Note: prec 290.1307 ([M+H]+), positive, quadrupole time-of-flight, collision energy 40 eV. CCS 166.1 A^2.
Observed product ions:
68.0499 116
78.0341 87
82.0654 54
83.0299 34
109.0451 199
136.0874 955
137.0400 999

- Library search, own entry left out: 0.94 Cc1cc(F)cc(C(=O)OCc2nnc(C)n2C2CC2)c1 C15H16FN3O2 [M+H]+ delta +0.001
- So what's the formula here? C15H16FN3O2
- Substructure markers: 109.0451 = fluorobenzyl
- What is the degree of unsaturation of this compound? 9
- 2D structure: Cc1ccc(C(=O)OCc2nnc(C)n2C2CC2)c(F)c1
